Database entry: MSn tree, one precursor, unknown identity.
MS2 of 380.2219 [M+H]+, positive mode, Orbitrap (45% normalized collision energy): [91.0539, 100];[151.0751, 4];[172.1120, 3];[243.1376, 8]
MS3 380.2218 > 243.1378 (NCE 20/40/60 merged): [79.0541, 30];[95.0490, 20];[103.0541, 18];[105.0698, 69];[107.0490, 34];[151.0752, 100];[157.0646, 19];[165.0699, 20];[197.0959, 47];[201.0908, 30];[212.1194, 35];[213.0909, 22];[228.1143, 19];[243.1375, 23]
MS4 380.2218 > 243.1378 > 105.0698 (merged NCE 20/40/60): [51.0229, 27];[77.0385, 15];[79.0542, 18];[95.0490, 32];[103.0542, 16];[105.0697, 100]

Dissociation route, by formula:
C24H30NO3+ -(C8H11NO)-> C16H19O2+ -(C8H10O2)-> C8H9+
{"formula": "C24H29NO3", "smiles": "COc1cc2c(cc1OC)C(=O)C(CC1CCN(Cc3ccccc3)CC1)C2", "name": "donepezil"}
